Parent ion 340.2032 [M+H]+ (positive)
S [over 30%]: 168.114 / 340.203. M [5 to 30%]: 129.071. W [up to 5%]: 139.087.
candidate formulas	C17H26FN3O3 (+0.3 ppm), C20H25N3O2 (+3.7 ppm), C12H30ClN7S (-3.7 ppm), C15H23F2N7 (-7.0 ppm), C14H30FN3O3S (-9.6 ppm); 27 CHNOPSFCl formulas within 10 ppm
formula	C20H25N3O2
fragments	168.114 C8H14N3O+; 129.071 C10H9+
smiles	Cc1noc(C2CCCN(C(=O)CC3CCc4ccccc4C3)C2)n1
instrument	Bruker timsTOF Pro 2
collision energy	20 eV
ccs	179.1
